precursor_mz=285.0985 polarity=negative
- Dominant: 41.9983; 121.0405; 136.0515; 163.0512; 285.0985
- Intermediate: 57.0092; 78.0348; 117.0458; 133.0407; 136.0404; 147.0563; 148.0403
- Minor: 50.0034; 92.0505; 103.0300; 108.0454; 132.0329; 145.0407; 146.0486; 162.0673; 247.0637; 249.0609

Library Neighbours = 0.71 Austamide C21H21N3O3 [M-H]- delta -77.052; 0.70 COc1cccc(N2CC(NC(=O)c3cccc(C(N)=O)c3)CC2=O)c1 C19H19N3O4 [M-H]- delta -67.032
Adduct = [M-H]-
Neutral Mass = 286.1066
Formula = C14H14N4O3
Fragments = 163.0512 C8H7N2O2-, 148.0403 C8H6NO2-, 136.0515 C6H6N3O-, 136.0404 C7H6NO2-, 133.0407 C7H5N2O-, 121.0405 C6H5N2O-, 117.0458 C7H5N2-, 41.9983 CNO-
Smiles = Cc1ncc(CO)c(C=NNC(=O)c2ccncc2)c1O
Name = Pyridoxal isonicotinoyl hydrazone
Instrument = Orbitrap ID-X, MSn scans merged into one pseudo-MS2
Collision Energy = merged NCE 20/30/40/60
